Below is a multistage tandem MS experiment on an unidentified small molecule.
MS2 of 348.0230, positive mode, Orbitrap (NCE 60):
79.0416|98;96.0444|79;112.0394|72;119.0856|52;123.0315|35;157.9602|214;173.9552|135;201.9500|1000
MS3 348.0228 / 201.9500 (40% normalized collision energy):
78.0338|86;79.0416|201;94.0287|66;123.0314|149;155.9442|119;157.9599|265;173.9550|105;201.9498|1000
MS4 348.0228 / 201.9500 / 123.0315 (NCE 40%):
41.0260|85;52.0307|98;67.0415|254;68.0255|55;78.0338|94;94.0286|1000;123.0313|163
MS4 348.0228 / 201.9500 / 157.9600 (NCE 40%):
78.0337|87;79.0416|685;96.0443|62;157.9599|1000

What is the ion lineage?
C16H15BrNO3+, minus C10H10O gives C6H5BrNO2+, minus Br gives C6H5NO2+
C16H15BrNO3+, minus C10H10O gives C6H5BrNO2+, minus CO2 gives C5H5BrN+
How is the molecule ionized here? [M+H]+
Molecular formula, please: C16H14BrNO3
Any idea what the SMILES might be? CC(OC(=O)c1ccc(Br)cn1)C(=O)c1ccc(C)cc1
